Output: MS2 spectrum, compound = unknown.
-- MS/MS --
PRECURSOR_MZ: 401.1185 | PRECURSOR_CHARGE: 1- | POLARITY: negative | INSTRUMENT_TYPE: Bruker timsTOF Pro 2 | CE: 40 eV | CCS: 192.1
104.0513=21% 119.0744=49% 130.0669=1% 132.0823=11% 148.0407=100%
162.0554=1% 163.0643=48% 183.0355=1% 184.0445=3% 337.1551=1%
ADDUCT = [M-H]-
FORMULA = C20H22N2O5S
SMILES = CCNS(=O)(=O)c1ccc(C(=O)OCC(=O)N2CCCc3ccccc32)cc1
